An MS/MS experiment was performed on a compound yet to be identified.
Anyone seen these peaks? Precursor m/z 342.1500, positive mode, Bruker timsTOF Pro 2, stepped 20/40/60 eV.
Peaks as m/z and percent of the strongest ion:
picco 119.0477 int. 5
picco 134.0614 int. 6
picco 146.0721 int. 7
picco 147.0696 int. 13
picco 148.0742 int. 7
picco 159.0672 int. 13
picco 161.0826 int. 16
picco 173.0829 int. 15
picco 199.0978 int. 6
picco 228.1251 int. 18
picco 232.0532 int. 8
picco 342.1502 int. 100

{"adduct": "[M+H]+", "neutral_mass": "341.1423", "precursor_ion": "C16H20N7S+", "fragments": "232.0532 C9H8N6S+, 161.0826 C8H9N4+, 148.0742 C7H8N4+, 146.0721 C8H8N3+, 119.0477 C6H5N3+", "formula": "C16H19N7S", "rdbe": "11", "groups": "secondary amine; piperidine; pyrimidine", "smiles": "c1nc(Sc2nnc(C3CCNCC3)n2C2CC2)c2cc[nH]c2n1"}
